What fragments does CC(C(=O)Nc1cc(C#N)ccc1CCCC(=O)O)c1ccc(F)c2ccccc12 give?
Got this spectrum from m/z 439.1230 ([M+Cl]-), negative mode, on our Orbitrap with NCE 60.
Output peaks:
Ion m/z	Abund	label
127.0871	21
131.0611	100	C8H7N2-
143.0610	59	C9H7N2-
159.0923	56	C10H11N2-
173.0770	24	C12H10F-
185.0714	31	C11H9N2O-
